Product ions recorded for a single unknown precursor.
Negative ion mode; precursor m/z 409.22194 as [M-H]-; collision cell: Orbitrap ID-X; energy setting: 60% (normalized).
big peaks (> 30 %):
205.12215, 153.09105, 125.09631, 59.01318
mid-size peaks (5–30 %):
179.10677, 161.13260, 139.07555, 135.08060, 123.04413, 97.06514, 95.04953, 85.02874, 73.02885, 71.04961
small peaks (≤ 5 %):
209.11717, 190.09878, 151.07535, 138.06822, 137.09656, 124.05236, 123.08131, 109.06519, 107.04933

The [M-H]- assignment implies a neutral mass of 409.22194 + 1.0073 = 410.2292 Da.
Accurate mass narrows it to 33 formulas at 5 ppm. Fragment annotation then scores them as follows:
C23H35FO3S +0.3 ppm, 99%
C22H34O7 -3.0 ppm, 99%
C18H30N6O5 +3.5 ppm, 99%
C17H31N8O2P -3.8 ppm, 99%
C16H32F2N6O2S +4.1 ppm, 99%
Fragment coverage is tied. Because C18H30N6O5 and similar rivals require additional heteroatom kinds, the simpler C22H34O7 is chosen (-3.0 ppm; RDBE 6).
Working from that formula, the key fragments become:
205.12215 C13H17O2-, loss of C9H16O5
161.13260 C12H17-, loss of C10H16O7
153.09105 C9H13O2-, loss of C13H20O5
135.08060 C9H11O-, loss of C13H22O6
125.09631 C8H13O-, loss of C14H20O6
85.02874 C4H5O2-, loss of C18H28O5
59.01318 C2H3O2-, loss of C20H30O5; acetate or sugar cross-ring ion
Which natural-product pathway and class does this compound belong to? Terpenoids > Diterpenoids > Labdane diterpenoids
Organisms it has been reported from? Excoecaria cochinchinensis
Identified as Isoforskolin (C22H34O7); SMILES: C=CC1(C)CC(=O)C2(O)C(C)(O1)C(O)C(OC(C)=O)C1C(C)(C)CCC(O)C12C
